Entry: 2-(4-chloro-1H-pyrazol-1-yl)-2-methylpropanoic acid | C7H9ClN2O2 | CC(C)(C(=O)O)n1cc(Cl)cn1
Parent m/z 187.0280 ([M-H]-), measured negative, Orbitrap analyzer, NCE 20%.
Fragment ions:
30-100%: 93.034, 100.991, 143.038, 187.027. 5-30%: 85.029, 127.007.
